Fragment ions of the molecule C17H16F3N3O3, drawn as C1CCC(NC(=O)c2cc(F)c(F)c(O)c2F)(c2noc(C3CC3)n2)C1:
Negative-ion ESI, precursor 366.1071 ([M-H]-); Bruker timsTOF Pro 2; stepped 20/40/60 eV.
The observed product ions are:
strong, 30-100% at m/z 109.041 [C5H5N2O-]; 147.006 [C6H2F3O-]; 256.060 [C12H9F3NO2-]; 366.108 [C17H15F3N3O3-].
medium, 5-30% at m/z 127.000 [C6HF2O-].
weak, 0-5% at m/z 99.005 [C5HF2-]; 145.998 [C6HF3O-]; 236.054.
CCS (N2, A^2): 188.0
